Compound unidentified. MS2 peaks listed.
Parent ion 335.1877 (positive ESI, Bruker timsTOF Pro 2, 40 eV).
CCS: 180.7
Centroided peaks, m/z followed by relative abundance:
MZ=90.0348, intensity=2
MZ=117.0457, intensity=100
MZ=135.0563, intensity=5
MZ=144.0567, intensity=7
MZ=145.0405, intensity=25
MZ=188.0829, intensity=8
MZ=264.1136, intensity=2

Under [M+H]+, neutral M equals 335.1877 - 1.0073 = 334.1804 Da.
Got 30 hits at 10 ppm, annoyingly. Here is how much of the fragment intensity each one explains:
C17H23FN4O2 -0.2 ppm, 99%
C18H27N2O2P -1.8 ppm, 88%
C19H27ClN2O -2.3 ppm, 88%
C20H22N4O +3.2 ppm, 100%
C17H26N4OS -6.9 ppm, 99%
The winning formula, C20H22N4O, shows a +3.2 ppm deviation and RDBE 12.
Explained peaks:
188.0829 C10H10N3O+, loss of C10H13N
145.0405 C8H5N2O+, loss of C12H18N2
144.0567 C8H6N3+, loss of C12H17NO
117.0457 C7H5N2+, loss of C13H18N2O
The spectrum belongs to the C20H22N4O compound CCC1CN(c2ccccc2)CCN1C(=O)c1ccc2cc[nH]c2n1.
